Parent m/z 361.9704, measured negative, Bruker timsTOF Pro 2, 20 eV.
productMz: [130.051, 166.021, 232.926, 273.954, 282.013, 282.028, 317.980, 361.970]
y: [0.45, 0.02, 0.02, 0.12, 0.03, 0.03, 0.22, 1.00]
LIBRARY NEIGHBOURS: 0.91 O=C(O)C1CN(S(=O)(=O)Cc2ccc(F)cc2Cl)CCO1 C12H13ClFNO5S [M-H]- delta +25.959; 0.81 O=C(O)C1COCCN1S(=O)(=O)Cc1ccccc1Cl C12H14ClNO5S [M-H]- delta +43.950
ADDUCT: [M-H]-
NEUTRAL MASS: 362.9776
FORMULA: C12H14BrNO5S
SMILES: O=S(=O)(Cc1ccccc1Br)N1CCOC(C(=O)O)C1
NAME: 4-[(2-bromophenyl)methanesulfonyl]morpholine-2-carboxylic acid
